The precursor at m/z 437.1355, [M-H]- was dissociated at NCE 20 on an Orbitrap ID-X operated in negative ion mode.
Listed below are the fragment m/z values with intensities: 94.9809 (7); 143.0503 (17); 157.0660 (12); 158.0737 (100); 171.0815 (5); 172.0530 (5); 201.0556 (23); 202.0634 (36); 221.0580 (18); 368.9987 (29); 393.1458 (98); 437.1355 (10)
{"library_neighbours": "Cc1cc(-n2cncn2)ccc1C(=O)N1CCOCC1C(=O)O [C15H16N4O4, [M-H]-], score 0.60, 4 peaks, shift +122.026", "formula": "C26H21F3O3", "rdbe": "15", "class": "Benzene and substituted derivatives / Biphenyls and derivatives", "smiles": "CC#CC(CC(=O)O)c1ccc(OCc2cccc(-c3ccc(C(F)(F)F)cc3)c2)cc1"}
